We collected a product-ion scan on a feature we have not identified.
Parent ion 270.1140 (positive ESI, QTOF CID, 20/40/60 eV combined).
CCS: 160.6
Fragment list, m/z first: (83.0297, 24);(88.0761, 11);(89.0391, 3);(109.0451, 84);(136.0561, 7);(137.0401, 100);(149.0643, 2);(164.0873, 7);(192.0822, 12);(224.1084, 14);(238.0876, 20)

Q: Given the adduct [M+H]+, what is the neutral mass? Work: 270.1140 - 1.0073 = 269.1067 Da.
Mass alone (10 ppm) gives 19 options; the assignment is C13H16FNO4, error +1.4 ppm, RDBE 6.
MS2 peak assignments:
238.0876 C12H13FNO3+, loss of methanol (CH4O)
224.1084 C12H15FNO2+, loss of formic acid (or H2O + CO) (CH2O2)
192.0822 C11H11FNO+, loss of C2H6O3
137.0401 C8H6FO+, loss of C5H11NO3
109.0451 C7H6F+, loss of C6H11NO4; fluorobenzyl
These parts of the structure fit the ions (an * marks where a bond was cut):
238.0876 *CC(C)(NC(=O)c1cc(C)cc(F)c1)C(=O)O
224.1084 *C(C)(COC)NC(=O)c1cc(C)cc(F)c1
192.0822 *CC(*)(C)NC(=O)c1cc(C)cc(F)c1
137.0401 *C(=O)c1cc(C)cc(F)c1
The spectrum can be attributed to 2-[(3-fluoro-5-methylphenyl)formamido]-3-methoxy-2-methylpropanoic acid, C13H16FNO4, COCC(C)(NC(=O)c1cc(C)cc(F)c1)C(=O)O.
